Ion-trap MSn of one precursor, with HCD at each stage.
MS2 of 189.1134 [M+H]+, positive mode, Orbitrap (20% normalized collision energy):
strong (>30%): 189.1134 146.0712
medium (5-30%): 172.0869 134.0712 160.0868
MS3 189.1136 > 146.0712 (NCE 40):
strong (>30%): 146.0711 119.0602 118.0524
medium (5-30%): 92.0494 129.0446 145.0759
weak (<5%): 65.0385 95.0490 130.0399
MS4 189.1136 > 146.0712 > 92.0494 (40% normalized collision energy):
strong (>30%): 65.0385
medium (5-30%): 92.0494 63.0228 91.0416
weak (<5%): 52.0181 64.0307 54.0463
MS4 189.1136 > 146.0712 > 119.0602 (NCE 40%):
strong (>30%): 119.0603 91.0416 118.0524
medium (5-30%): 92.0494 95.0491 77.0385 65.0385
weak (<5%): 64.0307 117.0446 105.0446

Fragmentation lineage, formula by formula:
C10H13N4+ -(C2H5N)-> C8H8N3+ -(C2H2N2)-> C6H6N+
C10H13N4+ -(C2H5N)-> C8H8N3+ -(CHN)-> C7H7N2+
- What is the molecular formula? C10H12N4
- Candidate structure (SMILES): NC1CN(c2nc3ccccc3[nH]2)C1
- Proposed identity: 1-(1H-1,3-Benzodiazol-2-yl)azetidin-3-amine
